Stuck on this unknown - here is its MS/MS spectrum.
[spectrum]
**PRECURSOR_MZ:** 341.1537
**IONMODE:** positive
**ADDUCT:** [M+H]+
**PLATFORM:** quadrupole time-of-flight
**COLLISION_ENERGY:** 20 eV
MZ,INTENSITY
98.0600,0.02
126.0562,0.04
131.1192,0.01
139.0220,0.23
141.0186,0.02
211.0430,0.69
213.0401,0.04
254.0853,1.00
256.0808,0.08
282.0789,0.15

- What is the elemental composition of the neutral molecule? C16H24N2O4S
- Compound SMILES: c1cc(C)ccc1S(=O)(=O)CCC(=O)NC(C)C(=O)NCCC
